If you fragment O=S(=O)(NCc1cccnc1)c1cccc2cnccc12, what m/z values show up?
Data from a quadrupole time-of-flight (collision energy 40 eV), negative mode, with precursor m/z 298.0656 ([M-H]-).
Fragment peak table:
128.0500 100
78.0341 30 C5H4N-
144.0458 22
130.0655 12 C9H8N-
175.0096 11 C9H5NOS-
147.0147 8 C8H5NS-
64.9690 7 HO2S-
141.0450 6
192.0114 4 C9H6NO2S-
171.0227 4 C6H7N2O2S-
154.0533 4
63.9615 3 O2S-
155.0628 2
